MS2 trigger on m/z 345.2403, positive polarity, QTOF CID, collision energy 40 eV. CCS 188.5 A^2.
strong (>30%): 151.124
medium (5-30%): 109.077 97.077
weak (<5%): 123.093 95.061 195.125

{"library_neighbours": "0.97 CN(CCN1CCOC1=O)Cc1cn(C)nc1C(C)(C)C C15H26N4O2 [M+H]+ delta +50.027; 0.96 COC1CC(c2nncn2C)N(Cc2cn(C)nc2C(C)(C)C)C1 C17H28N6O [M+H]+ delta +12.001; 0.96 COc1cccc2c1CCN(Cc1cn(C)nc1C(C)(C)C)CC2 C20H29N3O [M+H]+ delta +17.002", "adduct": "[M+H]+", "formula": "C18H28N6O", "fragments": "151.124 C9H15N2+; 123.093 C7H11N2+; 97.077 C5H9N2+", "smiles": "COc1cncc(N2CCN(Cc3cn(C)nc3C(C)(C)C)CC2)n1"}
